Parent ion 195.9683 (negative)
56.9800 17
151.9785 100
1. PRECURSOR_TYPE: [M-H]-
2. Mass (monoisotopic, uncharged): 196.9758
3. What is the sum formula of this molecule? C5H2F3NO2S
4. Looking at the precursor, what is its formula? C5HF3NO2S-
5. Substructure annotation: carboxylic acid; thiazole; trifluoromethyl
6. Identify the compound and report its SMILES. O=C(O)c1csc(C(F)(F)F)n1
7. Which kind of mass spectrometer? Orbitrap ID-X
8. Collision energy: 20% (normalized)
